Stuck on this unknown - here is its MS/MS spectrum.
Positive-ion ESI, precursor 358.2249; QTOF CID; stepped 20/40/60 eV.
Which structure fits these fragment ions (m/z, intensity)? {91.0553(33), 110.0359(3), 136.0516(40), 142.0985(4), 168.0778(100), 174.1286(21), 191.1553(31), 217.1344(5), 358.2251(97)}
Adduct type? [M+H]+
MolecularFormula: C19H27N5O2
Can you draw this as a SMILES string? COCCn1ccc(NC(=O)NC2CCN(Cc3ccccc3)CC2)n1
What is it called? 1-(1-benzylpiperidin-4-yl)-3-[1-(2-methoxyethyl)-1H-pyrazol-3-yl]urea
